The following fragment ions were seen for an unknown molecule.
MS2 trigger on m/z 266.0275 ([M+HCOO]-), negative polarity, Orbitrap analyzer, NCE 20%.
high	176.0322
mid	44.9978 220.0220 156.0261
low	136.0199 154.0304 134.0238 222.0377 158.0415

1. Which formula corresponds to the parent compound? C8H6F3NO3
2. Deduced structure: O=C(O)c1cccn(CC(F)(F)F)c1=O
